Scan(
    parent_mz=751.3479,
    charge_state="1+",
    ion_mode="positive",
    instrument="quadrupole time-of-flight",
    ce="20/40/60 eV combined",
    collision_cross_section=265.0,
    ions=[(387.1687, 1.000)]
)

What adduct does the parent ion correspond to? [2M+Na]+
Best-fit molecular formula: C22H24N2O3
Can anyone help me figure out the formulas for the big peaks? 387.1687 C22H24N2NaO3+
In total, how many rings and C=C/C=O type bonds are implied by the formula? 12
